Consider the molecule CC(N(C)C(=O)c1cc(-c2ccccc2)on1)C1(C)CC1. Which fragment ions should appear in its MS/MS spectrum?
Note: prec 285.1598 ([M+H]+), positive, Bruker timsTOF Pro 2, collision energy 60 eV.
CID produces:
77.039 = 0.94 (C6H5+), 89.039 = 0.44, 91.055 = 0.04, 98.097 = 0.10 (C6H12N+), 105.034 = 1.00 (C7H5O+), 114.047 = 0.09, 116.050 = 0.66 (C8H6N+), 123.092 = 0.05, 127.042 = 0.06 (C9H5N+), 128.050 = 0.08 (C9H6N+), 151.087 = 0.05 (C8H11N2O+), 172.040 = 0.21 (C10H6NO2+)
Ion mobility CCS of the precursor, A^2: 169.5
